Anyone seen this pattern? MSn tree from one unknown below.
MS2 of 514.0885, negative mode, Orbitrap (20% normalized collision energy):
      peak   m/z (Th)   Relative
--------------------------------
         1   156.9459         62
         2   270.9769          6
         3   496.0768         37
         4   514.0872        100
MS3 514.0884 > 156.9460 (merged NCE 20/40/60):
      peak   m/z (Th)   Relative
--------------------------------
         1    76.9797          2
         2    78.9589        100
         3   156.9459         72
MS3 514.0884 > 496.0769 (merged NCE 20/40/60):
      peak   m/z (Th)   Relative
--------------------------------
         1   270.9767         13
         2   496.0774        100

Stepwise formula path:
C18H22N5O9P2- -(C17H19N5O4)-> CH3O5P2-
C18H22N5O9P2- -(H2O)-> C18H20N5O8P2-
Adduct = [M-H]-
Formula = C18H23N5O9P2
Smiles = O=P(O)(O)CP(=O)(O)OCC1OC(n2cnc3c(NCc4ccccc4)ncnc32)C(O)C1O
